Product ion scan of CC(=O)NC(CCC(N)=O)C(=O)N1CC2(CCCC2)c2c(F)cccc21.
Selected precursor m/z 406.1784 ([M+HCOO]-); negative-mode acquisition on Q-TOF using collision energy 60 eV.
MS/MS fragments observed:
82.029 5 C4H4NO-
109.041 58 C5H5N2O-
127.052 100 C5H7N2O2-
190.104 22 C12H13FN-
